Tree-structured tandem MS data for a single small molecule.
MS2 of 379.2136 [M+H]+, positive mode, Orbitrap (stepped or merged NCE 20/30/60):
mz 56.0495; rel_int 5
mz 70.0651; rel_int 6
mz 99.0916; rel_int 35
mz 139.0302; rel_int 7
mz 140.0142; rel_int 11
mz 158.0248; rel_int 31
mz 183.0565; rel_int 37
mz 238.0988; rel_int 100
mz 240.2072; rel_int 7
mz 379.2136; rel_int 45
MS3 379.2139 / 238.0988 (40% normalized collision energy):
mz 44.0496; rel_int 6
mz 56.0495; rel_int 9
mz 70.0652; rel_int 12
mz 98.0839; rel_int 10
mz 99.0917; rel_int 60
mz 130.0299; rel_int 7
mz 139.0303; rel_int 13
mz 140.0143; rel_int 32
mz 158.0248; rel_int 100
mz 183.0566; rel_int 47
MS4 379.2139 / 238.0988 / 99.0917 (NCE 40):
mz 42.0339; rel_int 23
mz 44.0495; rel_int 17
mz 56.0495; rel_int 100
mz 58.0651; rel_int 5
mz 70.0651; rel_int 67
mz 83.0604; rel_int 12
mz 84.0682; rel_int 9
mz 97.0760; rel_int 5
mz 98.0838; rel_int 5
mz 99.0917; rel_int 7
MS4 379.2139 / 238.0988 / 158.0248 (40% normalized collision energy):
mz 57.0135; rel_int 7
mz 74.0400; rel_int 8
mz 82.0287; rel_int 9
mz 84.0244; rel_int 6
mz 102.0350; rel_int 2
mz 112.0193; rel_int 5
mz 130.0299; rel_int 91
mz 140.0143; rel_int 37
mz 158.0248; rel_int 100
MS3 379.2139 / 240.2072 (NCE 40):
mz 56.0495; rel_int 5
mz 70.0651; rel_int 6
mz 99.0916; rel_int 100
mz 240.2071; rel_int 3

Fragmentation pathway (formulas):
C19H28FN4O3+, minus C8H15NO gives C11H13FN3O2+, minus C6H2FNO2 gives C5H11N2+
C19H28FN4O3+, minus C8H15NO gives C11H13FN3O2+, minus C2H9FN2 gives C9H4NO2+
C19H28FN4O3+, minus C6H2FNO2 gives C13H26N3O+
Best-fit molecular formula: C19H27FN4O3. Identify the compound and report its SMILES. C1CN(C(=O)c2cc(F)c[nH]c2=O)CCN1CC(=O)NC1CCC(C)CC1.
